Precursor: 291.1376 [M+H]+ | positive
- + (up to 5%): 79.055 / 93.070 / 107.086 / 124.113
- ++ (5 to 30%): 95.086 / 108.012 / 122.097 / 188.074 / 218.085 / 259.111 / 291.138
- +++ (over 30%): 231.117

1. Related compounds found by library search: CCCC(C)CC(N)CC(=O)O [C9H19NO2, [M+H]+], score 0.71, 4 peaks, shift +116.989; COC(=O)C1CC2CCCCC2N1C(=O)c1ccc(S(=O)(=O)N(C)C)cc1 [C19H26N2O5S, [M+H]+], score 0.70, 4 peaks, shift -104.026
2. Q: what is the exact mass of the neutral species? 290.1300
3. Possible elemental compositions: C12H22N2O4S (+1.0 ppm), C12H20ClFN4O (-2.2 ppm), C16H14N6 (+8.0 ppm), C12H22F4OS (-8.4 ppm); 29 CHNOPSFCl formulas within 10 ppm
4. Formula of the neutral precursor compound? C12H22N2O4S
5. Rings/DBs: 3
6. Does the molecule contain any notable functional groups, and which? ester, methoxy, sulfonamide, pyrrolidine
7. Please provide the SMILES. C(=O)(OC)C12CCCCC1CN(S(=O)(=O)N(C)C)C2
8. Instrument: Bruker timsTOF Pro 2
9. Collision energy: 20/40/60 eV combined
10. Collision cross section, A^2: 159.7
